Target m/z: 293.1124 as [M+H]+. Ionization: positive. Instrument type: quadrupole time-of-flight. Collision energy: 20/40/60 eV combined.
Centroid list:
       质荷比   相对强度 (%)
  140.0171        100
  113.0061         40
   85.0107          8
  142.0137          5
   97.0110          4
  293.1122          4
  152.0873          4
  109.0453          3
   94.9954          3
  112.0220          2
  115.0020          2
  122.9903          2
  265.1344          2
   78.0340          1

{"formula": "C15H17FN2OS", "smiles": "CCN(Cc1cccc(F)c1)Cc1cc(C(N)=O)cs1", "name": "5-({ethyl[(3-fluorophenyl)methyl]amino}methyl)thiophene-3-carboxamide"}
